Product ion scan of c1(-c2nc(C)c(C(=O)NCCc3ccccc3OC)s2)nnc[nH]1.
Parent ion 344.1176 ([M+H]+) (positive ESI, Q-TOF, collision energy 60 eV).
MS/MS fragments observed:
70.995 [28] 72.003 [28] 77.038 [3][C6H5+] 82.043 [3] 85.011 [14] 95.035 [57] 99.001 [3] 105.070 [11][C8H9+] 111.997 [22] 112.022 [100] 125.002 [4] 125.006 [8] 125.018 [10][C5H5N2S+] 151.051 [6] 165.023 [29][C6H5N4S+] 166.032 [21] 167.040 [24][C6H7N4S+] 193.019 [40][C7H5N4OS+] 195.014 [3] 222.041 [5]
Ion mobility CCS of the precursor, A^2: 181.6
